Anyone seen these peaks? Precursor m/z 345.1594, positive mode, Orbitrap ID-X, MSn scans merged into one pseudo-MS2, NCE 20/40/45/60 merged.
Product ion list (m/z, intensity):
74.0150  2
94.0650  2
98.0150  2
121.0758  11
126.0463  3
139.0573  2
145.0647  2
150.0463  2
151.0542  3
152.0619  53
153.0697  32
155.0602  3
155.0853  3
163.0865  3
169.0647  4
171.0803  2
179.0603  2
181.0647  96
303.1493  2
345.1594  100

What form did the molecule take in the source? [M+H]+
MONOISOTOPIC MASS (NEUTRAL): 344.1525
PRECURSOR_FORMULA: C22H21N2O2+
Which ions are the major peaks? 181.0647 C13H9O+, 163.0865 C9H11N2O+, 153.0697 C12H9+, 152.0619 C12H8+, 121.0758 C7H9N2+
Assign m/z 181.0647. C13H9O+
Q: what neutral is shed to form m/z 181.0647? C9H12N2O
Assigned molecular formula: C22H20N2O2
Determine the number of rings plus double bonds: 14
What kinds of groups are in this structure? amide; benzene ring
Translate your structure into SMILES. CC(=O)N(C)c1ccc(NC(=O)c2ccc(-c3ccccc3)cc2)cc1
Compound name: N-{4-[acetyl(methyl)amino]phenyl}-4-biphenylcarboxamide
